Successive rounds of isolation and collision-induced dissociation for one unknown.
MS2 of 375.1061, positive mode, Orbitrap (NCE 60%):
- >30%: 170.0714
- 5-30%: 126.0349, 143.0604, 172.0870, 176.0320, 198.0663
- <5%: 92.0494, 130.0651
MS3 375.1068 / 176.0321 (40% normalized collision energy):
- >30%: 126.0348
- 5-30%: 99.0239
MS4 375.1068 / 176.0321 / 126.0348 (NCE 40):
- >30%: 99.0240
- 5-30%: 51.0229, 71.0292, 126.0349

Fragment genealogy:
C18H14F3N4O2+, minus C11H9N3O gives C7H5F3NO+, minus CF2 gives C6H5FNO+
Anyone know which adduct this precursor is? [M+H]+
Molecular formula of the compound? C18H13F3N4O2
Structure, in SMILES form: O=C(Nc1ccc(OC(F)F)cc1F)c1cccc(Nc2ncccn2)c1
